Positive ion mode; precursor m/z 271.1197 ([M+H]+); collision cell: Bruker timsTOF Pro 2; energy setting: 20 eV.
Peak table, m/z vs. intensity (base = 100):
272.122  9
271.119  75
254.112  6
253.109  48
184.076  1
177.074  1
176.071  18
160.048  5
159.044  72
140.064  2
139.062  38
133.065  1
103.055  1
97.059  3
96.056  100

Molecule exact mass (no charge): 270.1117
What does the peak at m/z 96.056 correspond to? C4H6N3+
Molecular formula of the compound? C14H14N4O2
SMILES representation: Cc1ccc2oc(C(=O)NCCc3nnc[nH]3)cc2c1
